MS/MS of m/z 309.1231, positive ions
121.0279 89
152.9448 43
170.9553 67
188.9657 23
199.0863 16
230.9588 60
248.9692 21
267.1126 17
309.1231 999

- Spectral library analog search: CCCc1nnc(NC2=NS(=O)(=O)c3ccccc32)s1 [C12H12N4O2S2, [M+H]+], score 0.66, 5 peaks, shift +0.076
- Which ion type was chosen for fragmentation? [M+H]+
- Write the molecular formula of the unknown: C18H16N2O3
- Which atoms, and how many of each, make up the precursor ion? C18H17N2O3+
- Annotated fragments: 121.0279 C7H5O2+
- Candidate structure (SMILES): C1(c2ccco2)CC(=O)c2cnn(-c3ccc(OC)cc3)c2C1
- Instrument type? Orbitrap ID-X
- Energy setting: NCE 20
